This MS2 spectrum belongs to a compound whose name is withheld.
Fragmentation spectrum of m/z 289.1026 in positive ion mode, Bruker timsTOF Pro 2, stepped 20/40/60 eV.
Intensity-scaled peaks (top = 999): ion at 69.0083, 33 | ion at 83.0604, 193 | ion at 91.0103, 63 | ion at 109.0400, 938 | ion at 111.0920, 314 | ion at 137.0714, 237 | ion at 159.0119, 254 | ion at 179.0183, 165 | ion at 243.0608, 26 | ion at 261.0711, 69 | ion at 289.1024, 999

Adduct [M+H]+ -> M = 289.1026 - 1.0073 = 288.0953 Da
formula_candidates=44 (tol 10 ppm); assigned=C10H11F3N6O; error=+2.4 ppm; rdbe=7
Fragment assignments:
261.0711 C8H8F3N6O+, loss of ethylene (C2H4)
179.0183 C4H2F3N4O+, loss of C6H10N2
159.0119 C4HF2N4O+, loss of C6H11FN2
137.0714 C7H9N2O+, loss of C3H3F3N4
111.0920 C6H11N2+, loss of C4HF3N4O
109.0400 C5H5N2O+, loss of C5H7F3N4
83.0604 C4H7N2+, loss of C6H5F3N4O
Cleaved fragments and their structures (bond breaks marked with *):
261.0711 *n1nc(C)cc1C(=O)Nc1nnc(C(F)(F)F)[nH]1
179.0183 *C(=O)Nc1nnc(C(F)(F)F)[nH]1
137.0714 *C(=O)c1cc(C)nn1CC
111.0920 *c1cc(C)nn1CC
On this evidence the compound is 1-ethyl-3-methyl-N-[5-(trifluoromethyl)-4H-1,2,4-triazol-3-yl]-1H-pyrazole-5-carboxamide (C10H11F3N6O), SMILES CCn1nc(C)cc1C(=O)Nc1nnc(C(F)(F)F)[nH]1.
